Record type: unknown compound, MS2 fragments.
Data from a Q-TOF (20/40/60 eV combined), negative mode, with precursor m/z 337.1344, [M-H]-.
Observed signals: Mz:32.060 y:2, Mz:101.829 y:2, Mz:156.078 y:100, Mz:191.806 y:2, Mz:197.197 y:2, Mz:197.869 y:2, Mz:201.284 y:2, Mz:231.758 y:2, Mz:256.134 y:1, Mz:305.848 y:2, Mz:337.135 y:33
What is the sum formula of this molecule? C15H22N4O3S
Annotation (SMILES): Cc1cc(C(C)NC(=O)NCCCN2C(=O)CNC2=O)c(C)s1
